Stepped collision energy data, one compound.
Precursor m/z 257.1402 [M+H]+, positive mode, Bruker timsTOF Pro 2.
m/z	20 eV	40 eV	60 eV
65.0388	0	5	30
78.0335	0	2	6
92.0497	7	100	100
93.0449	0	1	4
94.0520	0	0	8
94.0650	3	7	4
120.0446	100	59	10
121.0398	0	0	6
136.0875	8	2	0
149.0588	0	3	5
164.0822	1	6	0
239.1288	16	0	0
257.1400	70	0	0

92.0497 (C6H6N+) becomes the base peak at high energy, while 120.0446 (C7H6NO+) holds that role at low energy.
FRAGMENTS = 239.1288 C14H15N4+; 120.0446 C7H6NO+; 92.0497 C6H6N+
FORMULA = C14H16N4O
SMILES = c1cc(C)ncc1C(=O)Nc1cccnc1N(C)C
